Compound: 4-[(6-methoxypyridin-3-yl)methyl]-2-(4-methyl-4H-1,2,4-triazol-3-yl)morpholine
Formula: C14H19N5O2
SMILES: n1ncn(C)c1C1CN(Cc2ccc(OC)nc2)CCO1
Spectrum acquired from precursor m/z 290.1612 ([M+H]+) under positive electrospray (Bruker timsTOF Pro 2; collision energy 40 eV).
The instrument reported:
productMz = { 78.034, 92.049, 94.065, 106.065, 122.061, 135.092 };
i = { 2, 3, 20, 5, 100, 7 };
ann = ["C5H4N+", "C6H6N+", "C6H8N+", "C7H8N+", "C7H8NO+", "C8H11N2+"]
CCS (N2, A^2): 166.8
